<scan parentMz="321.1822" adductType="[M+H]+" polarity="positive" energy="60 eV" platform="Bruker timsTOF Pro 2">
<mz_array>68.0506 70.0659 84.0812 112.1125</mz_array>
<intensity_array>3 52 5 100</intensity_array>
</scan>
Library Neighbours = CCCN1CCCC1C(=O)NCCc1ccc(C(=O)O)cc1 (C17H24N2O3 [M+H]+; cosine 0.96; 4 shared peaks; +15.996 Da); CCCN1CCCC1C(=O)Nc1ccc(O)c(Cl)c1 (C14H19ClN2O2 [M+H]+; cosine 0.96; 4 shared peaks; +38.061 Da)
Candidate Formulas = C20H23F3 (-0.8 ppm), C17H24N2O4 (+4.1 ppm), C22H24O2 (-8.5 ppm), C10H21FN8O3 (+8.9 ppm); 28 CHNOPSFCl formulas within 10 ppm
Formula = C17H24N2O4
Precursor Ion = C17H25N2O4+
Diagnostic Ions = 70.0659 = pyrrolinium (proline/pyrrolidine immonium)
Smiles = CCCN1CCCC1C(=O)NCCOc1ccc(C(=O)O)cc1
